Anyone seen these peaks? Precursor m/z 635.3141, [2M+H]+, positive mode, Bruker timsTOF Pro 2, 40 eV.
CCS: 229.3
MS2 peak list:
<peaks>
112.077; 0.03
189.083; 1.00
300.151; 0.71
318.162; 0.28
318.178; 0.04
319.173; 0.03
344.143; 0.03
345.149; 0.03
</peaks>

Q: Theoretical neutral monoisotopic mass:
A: 317.1540
Q: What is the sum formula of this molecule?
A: C17H20FN3O2
Q: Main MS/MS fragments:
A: 300.151 C17H19FN3O+
Q: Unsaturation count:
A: 9
Q: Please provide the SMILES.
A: N(C(=O)C1CC(C)(O)C1)C(C)c1ccc(-n2cccn2)c(F)c1
